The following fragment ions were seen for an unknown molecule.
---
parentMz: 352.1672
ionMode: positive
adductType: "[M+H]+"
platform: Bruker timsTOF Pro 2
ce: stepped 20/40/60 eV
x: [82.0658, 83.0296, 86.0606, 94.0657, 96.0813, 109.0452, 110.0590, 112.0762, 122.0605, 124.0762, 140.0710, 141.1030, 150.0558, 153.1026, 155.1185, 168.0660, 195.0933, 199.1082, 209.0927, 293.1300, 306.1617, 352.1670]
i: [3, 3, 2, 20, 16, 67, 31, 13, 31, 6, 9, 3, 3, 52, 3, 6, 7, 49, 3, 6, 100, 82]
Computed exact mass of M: 351.1594. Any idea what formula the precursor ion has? C17H23FN3O4+. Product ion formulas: 306.1617 C16H21FN3O2+, 199.1082 C9H15N2O3+, 153.1026 C8H13N2O+, 122.0605 C7H8NO+, 109.0452 C7H6F+. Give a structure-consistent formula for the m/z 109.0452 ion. C7H6F+. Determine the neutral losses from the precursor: CH2O2 (formic acid (or H2O + CO)) to 306.1617. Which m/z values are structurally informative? 109.0452 = fluorobenzyl. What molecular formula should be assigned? C17H22FN3O4. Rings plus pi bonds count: 8. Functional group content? carboxylic acid; amide; tertiary amine; benzene ring; piperidine; aryl fluoride. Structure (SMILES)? CNC(=O)C1CCC(C(=O)O)N(CC(=O)NCc2ccc(F)cc2)C1.
